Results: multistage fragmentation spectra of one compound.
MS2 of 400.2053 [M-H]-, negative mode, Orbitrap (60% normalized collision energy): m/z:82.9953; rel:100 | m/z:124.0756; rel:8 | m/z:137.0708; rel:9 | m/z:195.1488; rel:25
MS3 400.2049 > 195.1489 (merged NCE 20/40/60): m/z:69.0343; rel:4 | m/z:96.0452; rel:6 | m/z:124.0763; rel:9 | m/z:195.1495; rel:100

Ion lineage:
C22H30N3O2S- -(C11H11NOS)-> C11H19N2O-
{"formula": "C22H31N3O2S", "smiles": "Cc1cc(C)c(C(=O)N2CCC(CC(=O)NC(c3cccs3)C(C)C)CC2)[nH]1", "name": "2-[1-(3,5-DIMETHYL-1H-PYRROLE-2-CARBONYL)PIPERIDIN-4-YL]-N-[2-METHYL-1-(THIOPHEN-2-YL)PROPYL]ACETAMIDE"}
